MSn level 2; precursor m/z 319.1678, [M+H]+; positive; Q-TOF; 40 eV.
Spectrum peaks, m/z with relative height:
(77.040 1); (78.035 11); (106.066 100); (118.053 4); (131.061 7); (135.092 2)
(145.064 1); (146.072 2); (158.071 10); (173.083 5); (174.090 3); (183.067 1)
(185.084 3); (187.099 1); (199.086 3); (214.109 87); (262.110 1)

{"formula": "C18H18N6", "groups": "aniline nitrogen; benzene ring; pyridine; pyrimidine", "smiles": "Cc1nc2c3ccccc3nc(N(C)C(C)c3ccccn3)n2n1"}
